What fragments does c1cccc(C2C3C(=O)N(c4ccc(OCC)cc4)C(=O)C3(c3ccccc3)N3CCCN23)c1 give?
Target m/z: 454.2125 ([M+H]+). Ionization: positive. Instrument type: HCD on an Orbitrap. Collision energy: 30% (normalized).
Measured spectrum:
         m/z            I   Annotation
======================================
    115.0542            4        C9H7+
    133.0761            5      C8H9N2+
    143.0492            5      C10H7O+
    161.1073          100    C10H13N2+
    193.1013            4      C15H13+
    306.1127           20   C19H16NO3+
    384.1595           14   C25H22NO3+
